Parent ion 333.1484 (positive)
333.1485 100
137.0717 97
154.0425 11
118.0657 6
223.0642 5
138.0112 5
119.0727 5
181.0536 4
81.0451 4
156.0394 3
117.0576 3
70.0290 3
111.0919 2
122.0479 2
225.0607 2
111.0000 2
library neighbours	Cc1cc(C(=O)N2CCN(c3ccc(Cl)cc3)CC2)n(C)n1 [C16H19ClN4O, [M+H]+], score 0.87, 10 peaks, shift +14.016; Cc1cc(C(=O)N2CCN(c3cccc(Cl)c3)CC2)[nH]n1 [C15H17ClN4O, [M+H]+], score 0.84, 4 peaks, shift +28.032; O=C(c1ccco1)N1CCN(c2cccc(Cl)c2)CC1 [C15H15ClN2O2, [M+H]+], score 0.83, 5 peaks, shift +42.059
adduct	[M+H]+
formula	C17H21ClN4O
fragments	223.0642 C11H12ClN2O+; 154.0425 C8H9ClN+; 138.0112 C7H5ClN+; 137.0717 C7H9N2O+; 118.0657 C8H8N+
rdbe	9
smiles	c1cccc(Cl)c1N1CCN(C(=O)c2cc(CC)nn2C)CC1
instrument	Bruker timsTOF Pro 2
collision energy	stepped 20/40/60 eV
ccs	185.2
